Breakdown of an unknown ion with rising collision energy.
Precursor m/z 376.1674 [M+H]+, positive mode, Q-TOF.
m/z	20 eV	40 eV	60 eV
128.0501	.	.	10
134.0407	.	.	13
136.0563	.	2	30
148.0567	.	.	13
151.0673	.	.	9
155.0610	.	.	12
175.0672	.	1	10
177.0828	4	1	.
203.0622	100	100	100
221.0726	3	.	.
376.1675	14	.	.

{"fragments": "203.0622 C11H8FN2O+, 175.0672 C10H8FN2+", "formula": "C19H22FN3O4", "smiles": "Cc1c(C(=O)N(CCC(=O)O)C2CCOCC2)cnn1-c1ccccc1F"}
